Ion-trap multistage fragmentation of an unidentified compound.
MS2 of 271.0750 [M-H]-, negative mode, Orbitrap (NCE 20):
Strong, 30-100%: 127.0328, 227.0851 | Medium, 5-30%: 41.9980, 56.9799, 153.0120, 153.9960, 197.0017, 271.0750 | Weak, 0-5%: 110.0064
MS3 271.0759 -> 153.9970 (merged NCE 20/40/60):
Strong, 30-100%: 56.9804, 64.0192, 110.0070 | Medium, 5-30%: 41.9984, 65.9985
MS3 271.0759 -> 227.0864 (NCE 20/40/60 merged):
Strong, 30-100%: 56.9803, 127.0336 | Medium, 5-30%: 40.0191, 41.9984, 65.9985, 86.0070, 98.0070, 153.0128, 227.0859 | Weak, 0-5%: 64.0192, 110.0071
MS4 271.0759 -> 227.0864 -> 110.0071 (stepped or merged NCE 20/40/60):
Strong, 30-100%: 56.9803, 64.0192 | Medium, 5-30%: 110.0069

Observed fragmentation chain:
C11H15N2O4S- -(C5H11NO2)-> C6H4NO2S-
C11H15N2O4S- -(CO2)-> C10H15N2O2S- -(C5H11NO2)-> C5H4NS-
{"formula": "C11H16N2O4S", "smiles": "n1c(C(=O)O)csc1CCNC(=O)OC(C)(C)C"}
